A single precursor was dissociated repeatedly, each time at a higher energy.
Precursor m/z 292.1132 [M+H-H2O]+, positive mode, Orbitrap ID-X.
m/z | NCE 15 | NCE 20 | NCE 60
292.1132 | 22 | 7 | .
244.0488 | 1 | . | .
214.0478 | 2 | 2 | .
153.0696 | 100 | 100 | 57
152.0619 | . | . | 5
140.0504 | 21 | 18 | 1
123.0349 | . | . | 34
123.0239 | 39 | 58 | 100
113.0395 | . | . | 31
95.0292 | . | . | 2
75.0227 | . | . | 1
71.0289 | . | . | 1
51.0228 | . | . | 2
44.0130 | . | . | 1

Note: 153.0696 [C12H9+] is the top peak at low CE, replaced by 123.0239 [C7H4FO+] once the energy is high.
Major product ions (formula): 153.0696 C12H9+, 140.0504 C7H7FNO+, 123.0239 C7H4FO+. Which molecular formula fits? C19H16FNO2. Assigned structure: O=C(NCC(O)c1cccc2ccccc12)c1cccc(F)c1.
